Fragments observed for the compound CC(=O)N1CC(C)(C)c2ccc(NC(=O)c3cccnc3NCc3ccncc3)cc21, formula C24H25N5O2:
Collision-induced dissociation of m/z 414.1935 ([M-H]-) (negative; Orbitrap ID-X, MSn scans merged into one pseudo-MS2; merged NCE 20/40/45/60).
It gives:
78.0349|15% [C5H4N-]  103.0302|24% [C6H3N2-]  145.0771|6% [C9H9N2-]  161.1083|20% [C10H13N2-]  203.1187|27% [C12H15N2O-]  209.0594|3% [C12H7N3O-]  210.0671|100% [C12H8N3O-]  414.1934|13% [C24H24N5O2-]
